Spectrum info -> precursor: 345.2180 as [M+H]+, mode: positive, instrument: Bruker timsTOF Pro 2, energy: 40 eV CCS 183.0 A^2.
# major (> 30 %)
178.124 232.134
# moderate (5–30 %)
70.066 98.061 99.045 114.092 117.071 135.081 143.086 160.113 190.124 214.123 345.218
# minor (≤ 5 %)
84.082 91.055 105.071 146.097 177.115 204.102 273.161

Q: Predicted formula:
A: C20H28N2O3
Q: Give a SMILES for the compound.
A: CC1(c2ccccc2)CN(C(=O)C2CN(C3CCOCC3)C2)CCO1
Q: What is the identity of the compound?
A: 2-methyl-4-[1-(oxan-4-yl)azetidine-3-carbonyl]-2-phenylmorpholine
